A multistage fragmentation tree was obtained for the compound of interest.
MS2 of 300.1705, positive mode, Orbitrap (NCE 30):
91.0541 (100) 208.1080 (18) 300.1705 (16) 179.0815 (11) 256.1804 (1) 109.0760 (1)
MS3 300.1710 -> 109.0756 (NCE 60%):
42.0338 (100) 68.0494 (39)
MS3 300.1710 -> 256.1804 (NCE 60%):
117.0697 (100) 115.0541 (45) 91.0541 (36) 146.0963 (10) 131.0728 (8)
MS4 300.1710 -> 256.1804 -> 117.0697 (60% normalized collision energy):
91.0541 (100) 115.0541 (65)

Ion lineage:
C17H22N3O2+ -(CO2)-> C16H22N3+
Q: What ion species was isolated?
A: [M+H]+
Q: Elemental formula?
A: C17H21N3O2
Q: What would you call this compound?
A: 1-benzyl-3-methyl-6-piperidin-1-ylpyrimidine-2,4-dione
Q: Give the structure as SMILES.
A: Cn1c(=O)cc(N2CCCCC2)n(Cc2ccccc2)c1=O
